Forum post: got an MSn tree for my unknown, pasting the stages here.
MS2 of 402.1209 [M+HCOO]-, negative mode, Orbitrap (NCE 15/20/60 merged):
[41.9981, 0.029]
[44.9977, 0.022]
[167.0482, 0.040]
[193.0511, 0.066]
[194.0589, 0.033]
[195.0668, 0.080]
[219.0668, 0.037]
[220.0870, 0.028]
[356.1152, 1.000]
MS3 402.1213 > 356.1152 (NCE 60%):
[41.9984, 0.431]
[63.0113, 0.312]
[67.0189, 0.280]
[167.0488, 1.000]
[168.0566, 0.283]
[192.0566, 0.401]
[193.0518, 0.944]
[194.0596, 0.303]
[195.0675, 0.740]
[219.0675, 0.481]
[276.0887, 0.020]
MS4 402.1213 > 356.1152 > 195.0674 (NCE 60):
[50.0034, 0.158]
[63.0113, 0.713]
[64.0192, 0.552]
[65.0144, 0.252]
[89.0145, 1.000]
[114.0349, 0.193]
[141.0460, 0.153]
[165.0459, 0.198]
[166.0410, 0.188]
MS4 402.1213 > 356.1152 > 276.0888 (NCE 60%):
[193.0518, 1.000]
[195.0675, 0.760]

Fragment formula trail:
C21H16N5O4- -(CH2O2)-> C20H14N5O2- -(C9H7NO2)-> C11H7N4-
C21H16N5O4- -(CH2O2)-> C20H14N5O2- -(C5H4O)-> C15H10N5O-
Give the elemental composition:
C20H15N5O2
Top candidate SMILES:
C#CCNC(=O)c1cc(-c2cccnc2)nc2c1cnn2Cc1ccco1
